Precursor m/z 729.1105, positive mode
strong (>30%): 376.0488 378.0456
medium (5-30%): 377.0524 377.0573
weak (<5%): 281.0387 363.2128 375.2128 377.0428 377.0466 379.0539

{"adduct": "[2M+Na]+", "formula": "C15H16ClN3O3S", "precursor_ion": "C30H32Cl2N6NaO6S2+", "instrument": "Bruker timsTOF Pro 2", "collision_energy": "20 eV"}
